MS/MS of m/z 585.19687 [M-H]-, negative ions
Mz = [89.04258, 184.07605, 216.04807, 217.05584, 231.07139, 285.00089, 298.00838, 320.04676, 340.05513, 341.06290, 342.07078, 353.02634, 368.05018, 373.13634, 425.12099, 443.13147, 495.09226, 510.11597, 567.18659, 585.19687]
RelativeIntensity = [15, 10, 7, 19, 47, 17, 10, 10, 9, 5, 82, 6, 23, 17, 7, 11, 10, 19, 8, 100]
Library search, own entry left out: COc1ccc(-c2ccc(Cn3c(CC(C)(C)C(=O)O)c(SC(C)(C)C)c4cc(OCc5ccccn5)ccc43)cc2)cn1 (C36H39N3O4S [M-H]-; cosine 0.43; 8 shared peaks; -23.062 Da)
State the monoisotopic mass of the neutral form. 586.2057
What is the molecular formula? C34H35ClN2O3S
What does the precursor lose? H2O (water) to 567.18659
Chemotaxonomic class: Organoheterocyclic compounds / Quinolines and derivatives
What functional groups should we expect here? carboxylic acid, thioether, benzene ring, pyridine, indole, aryl chloride
So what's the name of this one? Quiflapon
Can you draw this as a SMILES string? CC(C)(C)Sc1c(CC(C)(C)C(=O)O)n(Cc2ccc(Cl)cc2)c2ccc(OCc3ccc4ccccc4n3)cc12
Instrument: Orbitrap ID-X, MSn scans merged into one pseudo-MS2
Energy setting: merged NCE 20/30/40/60
